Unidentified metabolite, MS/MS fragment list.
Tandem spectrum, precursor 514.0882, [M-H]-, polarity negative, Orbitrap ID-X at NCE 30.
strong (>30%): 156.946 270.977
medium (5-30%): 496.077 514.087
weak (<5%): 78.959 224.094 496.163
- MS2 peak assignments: 496.077 C18H20N5O8P2-, 224.094 C12H10N5-, 156.946 CH3O5P2-
- Provide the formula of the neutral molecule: C18H23N5O9P2
- Rings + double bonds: 11
- Substructures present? alcohol; benzene ring; imidazole; pyrimidine
- Give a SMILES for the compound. n1cnc2c(ncn2C2OC(COP(=O)(O)CP(=O)(O)O)C(O)C2O)c1NCc1ccccc1
